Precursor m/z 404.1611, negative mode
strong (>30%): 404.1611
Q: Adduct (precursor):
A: [M+Cl]-
Q: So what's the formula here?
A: C18H23N7O2
Q: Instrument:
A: Orbitrap ID-X
Q: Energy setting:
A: stepped or merged NCE 20/30/60
